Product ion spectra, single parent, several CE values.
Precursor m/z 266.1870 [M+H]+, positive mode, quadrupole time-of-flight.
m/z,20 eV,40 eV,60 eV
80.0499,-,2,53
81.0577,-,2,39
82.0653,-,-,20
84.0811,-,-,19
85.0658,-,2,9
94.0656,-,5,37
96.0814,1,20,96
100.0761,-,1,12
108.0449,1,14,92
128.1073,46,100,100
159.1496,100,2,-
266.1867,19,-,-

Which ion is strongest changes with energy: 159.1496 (C8H19N2O+) at the low end, 128.1073 (C7H14NO+) at the high end.
FRAGMENTS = 159.1496 C8H19N2O+; 128.1073 C7H14NO+; 108.0449 C6H6NO+; 100.0761 C5H10NO+; 96.0814 C6H10N+; 94.0656 C6H8N+; 84.0811 C5H10N+; 82.0653 C5H8N+
FORMULA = C14H23N3O2
SMILES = COC1CC(CN(C)C(=O)c2[nH]ccc2C)N(C)C1
